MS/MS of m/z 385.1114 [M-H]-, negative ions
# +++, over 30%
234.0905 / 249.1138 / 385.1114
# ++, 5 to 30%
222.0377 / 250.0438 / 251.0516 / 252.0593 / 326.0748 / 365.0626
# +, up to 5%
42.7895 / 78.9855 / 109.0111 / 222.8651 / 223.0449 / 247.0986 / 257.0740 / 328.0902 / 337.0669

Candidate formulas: C17H18F4N4S (-0.4 ppm), C13H17F2N8O2P (+1.7 ppm), C9H22F3N4O7P (+2.2 ppm), C12H16F2N10OS (-2.7 ppm), C22H18N4OS (-3.8 ppm); 72 CHNOPSFCl formulas within 5 ppm
Which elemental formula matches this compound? C22H18N4OS
Calculated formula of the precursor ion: C22H17N4OS-
How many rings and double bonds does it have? 16
Class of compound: Aryl thioethers
SMILES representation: CNC(=O)c1ccccc1Sc1ccc2c(C=Cc3ccccn3)n[nH]c2c1
Known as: Axitinib
Which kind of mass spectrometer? Orbitrap ID-X
Which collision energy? stepped or merged NCE 20/45/60
